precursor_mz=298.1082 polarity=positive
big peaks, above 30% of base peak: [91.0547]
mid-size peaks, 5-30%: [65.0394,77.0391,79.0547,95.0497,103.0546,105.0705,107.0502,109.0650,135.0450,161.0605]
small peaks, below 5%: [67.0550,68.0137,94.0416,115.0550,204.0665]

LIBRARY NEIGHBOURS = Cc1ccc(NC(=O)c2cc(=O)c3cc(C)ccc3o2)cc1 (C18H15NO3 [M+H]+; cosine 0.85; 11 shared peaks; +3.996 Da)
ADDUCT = [M+H]+
NEUTRAL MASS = 297.1001
CANDIDATE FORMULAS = C9H17ClFN5O3 (+1.8 ppm), C17H15NO4 (+2.7 ppm), C8H14F3N7S (+8.7 ppm); 35 CHNOPSFCl formulas within 10 ppm
FORMULA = C17H15NO4
SMILES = Cc1ccc2oc(C(=O)NC(C)c3ccco3)cc(=O)c2c1
INSTRUMENT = Bruker timsTOF Pro 2
COLLISION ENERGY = 60 eV
CCS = 173.0
